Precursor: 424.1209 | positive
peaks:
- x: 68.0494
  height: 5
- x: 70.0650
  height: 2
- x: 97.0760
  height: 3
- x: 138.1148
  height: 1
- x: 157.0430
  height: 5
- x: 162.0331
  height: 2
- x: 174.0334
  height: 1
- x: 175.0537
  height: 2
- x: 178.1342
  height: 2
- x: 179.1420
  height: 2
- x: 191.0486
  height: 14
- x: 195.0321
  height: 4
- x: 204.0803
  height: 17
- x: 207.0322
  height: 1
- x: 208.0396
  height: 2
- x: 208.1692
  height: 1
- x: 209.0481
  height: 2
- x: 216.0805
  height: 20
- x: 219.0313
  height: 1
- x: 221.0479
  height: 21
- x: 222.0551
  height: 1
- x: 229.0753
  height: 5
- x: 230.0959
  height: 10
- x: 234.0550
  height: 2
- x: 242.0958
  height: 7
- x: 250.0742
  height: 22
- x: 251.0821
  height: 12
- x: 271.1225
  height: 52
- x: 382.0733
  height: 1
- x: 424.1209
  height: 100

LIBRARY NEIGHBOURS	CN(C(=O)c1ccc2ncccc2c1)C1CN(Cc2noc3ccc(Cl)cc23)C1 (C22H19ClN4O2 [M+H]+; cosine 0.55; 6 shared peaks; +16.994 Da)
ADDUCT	[M+H]+
NEUTRAL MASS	423.1132
FORMULA	C18H22ClN5O3S
RDBE	10
SMILES	CC(C)n1cnc(S(=O)(=O)N(C)C2CN(Cc3noc4ccc(Cl)cc34)C2)c1
INSTRUMENT	Orbitrap ID-X
COLLISION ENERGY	NCE 20%
